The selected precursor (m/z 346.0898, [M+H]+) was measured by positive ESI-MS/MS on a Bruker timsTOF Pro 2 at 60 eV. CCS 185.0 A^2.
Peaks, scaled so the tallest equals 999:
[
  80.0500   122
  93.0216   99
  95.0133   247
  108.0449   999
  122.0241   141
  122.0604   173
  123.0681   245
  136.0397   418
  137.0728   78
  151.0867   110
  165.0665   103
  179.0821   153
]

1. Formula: C13H19N3O4S2
2. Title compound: 6-methoxy-N-[2-(thiomorpholine-4-sulfonyl)ethyl]pyridine-3-carboxamide
3. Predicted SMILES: COc1ccc(C(=O)NCCS(=O)(=O)N2CCSCC2)cn1
